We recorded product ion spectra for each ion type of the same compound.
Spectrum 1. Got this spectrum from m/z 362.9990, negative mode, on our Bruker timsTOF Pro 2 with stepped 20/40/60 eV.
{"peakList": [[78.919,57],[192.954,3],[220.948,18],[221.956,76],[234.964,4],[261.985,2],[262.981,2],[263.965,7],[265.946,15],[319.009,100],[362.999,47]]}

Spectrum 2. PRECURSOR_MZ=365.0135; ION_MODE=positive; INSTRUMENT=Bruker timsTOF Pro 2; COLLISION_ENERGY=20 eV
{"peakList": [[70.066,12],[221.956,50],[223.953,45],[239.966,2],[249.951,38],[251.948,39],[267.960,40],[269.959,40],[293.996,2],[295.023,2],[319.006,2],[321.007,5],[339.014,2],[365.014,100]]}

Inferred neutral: 364.0063 from 362.9990 as [M-H]-; 364.0062 from 365.0135 as [M+H]+
Q: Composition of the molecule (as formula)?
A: C15H13BrN2O4
Q: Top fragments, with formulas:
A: from the [M+H]+ precursor, 249.951 C10H5BrNO2+; 221.956 C9H5BrNO+; 70.066 C4H8N+
Q: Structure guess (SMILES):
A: C1(N(CC(=O)O)C(=O)c2cc(=O)c3cc(Br)ccc3[nH]2)CC1
